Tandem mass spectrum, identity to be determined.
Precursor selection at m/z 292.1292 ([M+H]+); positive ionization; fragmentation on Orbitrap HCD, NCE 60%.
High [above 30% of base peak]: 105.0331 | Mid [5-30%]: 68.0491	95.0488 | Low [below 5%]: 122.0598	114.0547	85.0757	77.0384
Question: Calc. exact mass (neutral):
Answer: 291.1219
Question: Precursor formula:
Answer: C14H18N3O4+
Question: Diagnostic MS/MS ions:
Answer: 105.0331 = benzoyl, 77.0384 = phenyl
Question: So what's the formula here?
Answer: C14H17N3O4
Question: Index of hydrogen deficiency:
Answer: 8
Question: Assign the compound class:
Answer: Organic acids and derivatives / Carboxylic acids and derivatives
Question: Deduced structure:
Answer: NCC(=O)N1CC(NC(=O)c2ccccc2)CC1C(=O)O
Question: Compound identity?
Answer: Danegaptide
